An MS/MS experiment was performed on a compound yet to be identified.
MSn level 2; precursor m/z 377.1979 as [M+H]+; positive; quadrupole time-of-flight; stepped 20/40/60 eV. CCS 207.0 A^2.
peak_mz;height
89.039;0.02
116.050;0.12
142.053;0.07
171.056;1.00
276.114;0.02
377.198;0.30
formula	C22H24N4O2
smiles	n1c(C(=O)Nc2ccc(CC(=O)N(CC)CC)cc2)ccn1-c1ccccc1
